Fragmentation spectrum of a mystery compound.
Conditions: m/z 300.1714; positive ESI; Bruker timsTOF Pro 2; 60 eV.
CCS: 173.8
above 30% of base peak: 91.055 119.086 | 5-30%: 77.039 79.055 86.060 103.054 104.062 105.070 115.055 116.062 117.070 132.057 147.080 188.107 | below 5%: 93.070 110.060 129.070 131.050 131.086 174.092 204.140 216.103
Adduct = [M+H]+
Neutral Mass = 299.1634
Precursor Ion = C17H22N3O2+
Fragments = 147.080 C10H11O+; 119.086 C9H11+; 117.070 C9H9+; 115.055 C9H7+; 104.062 C8H8+; 103.054 C8H7+; 91.055 C7H7+; 86.060 C4H8NO+
Diagnostic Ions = 91.055 = benzyl/tropylium; 77.039 = phenyl
Formula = C17H21N3O2
Rdbe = 9
Groups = amide; benzene ring; pyrazole
Smiles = Cc1cc2c(cc1C)OC(C(=O)N(C)CCn1cccn1)C2
